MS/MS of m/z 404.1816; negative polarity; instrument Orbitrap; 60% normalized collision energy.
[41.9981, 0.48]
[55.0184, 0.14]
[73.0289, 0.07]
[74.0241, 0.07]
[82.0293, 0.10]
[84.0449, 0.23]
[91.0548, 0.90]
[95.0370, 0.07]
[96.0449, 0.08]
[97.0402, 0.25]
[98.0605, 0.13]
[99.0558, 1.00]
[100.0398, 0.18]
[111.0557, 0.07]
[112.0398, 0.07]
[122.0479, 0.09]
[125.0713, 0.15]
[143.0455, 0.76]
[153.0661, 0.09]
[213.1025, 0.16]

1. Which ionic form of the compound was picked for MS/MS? [M-H]-
2. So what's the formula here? C20H27N3O6
3. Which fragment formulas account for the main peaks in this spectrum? 213.1025 C13H13N2O-, 143.0455 C5H7N2O3-, 100.0398 C4H6NO2-, 99.0558 C4H7N2O-, 97.0402 C4H5N2O-, 91.0548 C7H7-, 84.0449 C4H6NO-, 41.9981 CNO-
4. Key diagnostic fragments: 41.9981 = cyanate
5. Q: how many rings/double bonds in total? 9
6. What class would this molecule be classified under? Amino acids, peptides, and analogues
7. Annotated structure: CCOC(=O)C(CCc1ccccc1)NC(C)C(=O)N1C(=O)N(C)CC1C(=O)O
8. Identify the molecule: imidapril
